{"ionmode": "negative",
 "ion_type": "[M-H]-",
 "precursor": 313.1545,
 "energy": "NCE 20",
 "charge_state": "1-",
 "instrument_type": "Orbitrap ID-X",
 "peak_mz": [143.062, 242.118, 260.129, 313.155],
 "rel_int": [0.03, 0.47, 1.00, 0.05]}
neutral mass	314.1630
formula	C18H22N2O3
fragments	260.129 C15H18NO3-, 242.118 C15H16NO2-
smiles	N#CCCN(Cc1ccccc1)C(=O)C1CCCCC1C(=O)O
